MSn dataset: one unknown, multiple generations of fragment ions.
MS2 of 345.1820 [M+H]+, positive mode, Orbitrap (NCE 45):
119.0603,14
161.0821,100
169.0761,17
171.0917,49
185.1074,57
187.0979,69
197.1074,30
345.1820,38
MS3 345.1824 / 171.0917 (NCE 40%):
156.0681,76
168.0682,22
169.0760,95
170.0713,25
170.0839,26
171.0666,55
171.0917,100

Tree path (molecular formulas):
C20H21N6+, minus C9H10N4 gives C11H11N2+
Formula	C20H20N6
Smiles	Cc1cc(N2CC(n3c(C4CC4)nc4ccccc43)C2)n2nccc2n1
